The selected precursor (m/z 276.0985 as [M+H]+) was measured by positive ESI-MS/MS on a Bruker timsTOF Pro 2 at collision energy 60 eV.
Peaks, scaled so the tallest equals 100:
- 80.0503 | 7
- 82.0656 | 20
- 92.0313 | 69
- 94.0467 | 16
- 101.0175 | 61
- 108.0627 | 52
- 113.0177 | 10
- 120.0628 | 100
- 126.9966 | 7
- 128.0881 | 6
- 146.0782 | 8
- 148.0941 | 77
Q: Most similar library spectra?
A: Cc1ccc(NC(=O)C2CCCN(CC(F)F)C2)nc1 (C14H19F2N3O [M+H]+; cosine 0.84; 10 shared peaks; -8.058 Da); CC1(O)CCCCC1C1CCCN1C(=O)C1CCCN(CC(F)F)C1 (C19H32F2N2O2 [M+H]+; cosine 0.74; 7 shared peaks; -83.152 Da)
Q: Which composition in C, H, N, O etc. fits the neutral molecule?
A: C11H15F2N3OS
Q: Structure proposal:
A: O=C(Nc1nccs1)C1CCCN(CC(F)F)C1
